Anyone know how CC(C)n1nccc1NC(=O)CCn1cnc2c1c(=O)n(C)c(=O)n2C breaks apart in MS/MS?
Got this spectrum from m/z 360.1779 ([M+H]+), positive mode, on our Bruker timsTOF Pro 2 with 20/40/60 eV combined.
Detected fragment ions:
235.0830,999(C10H11N4O3+) 360.1783,604(C16H22N7O3+)
181.0726,497(C7H9N4O2+) 193.0724,351(C8H9N4O2+)
178.0615,294(C8H8N3O2+) 120.0559,284(C6H6N3+)
318.1317,218(C13H16N7O3+) 138.0665,186(C6H8N3O+)
123.0555,166(C6H7N2O+) 84.0559,163(C3H6N3+)
124.0514,90(C5H6N3O+) 137.0824,51(C6H9N4+)
